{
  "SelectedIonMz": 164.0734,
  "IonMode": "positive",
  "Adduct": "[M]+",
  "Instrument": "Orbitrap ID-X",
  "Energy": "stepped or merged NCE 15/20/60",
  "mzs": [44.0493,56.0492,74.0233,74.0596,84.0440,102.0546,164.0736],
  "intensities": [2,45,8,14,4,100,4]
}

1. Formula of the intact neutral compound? C6H14NO2S+
2. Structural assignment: C[S+](C)CCC(N)C(=O)O
3. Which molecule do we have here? S-Methyl-L-methionine
4. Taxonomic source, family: Brassicaceae
